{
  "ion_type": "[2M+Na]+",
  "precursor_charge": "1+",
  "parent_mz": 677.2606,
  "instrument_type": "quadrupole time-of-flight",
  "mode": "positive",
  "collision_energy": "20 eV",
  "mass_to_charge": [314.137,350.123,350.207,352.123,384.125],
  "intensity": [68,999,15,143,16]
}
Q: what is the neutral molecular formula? C15H22ClN3O3.
